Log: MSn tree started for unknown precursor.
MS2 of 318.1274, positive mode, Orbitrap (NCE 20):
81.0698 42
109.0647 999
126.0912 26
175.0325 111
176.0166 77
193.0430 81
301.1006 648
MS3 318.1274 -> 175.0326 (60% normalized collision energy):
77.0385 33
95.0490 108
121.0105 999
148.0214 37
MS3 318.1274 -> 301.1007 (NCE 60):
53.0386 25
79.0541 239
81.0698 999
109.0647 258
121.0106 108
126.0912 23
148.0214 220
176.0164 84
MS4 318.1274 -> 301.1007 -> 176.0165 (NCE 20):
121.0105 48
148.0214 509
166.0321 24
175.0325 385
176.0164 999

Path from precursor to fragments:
C16H20N3O2S+ -(C7H13NO2)-> C9H7N2S+
C16H20N3O2S+ -(H3N)-> C16H17N2O2S+ -(C7H11NO)-> C9H6NOS+
1. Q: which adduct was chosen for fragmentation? [M+H]+
2. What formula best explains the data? C16H19N3O2S
3. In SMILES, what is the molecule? NC(=O)C1CCCCC1NC(=O)Cc1nsc2ccccc12
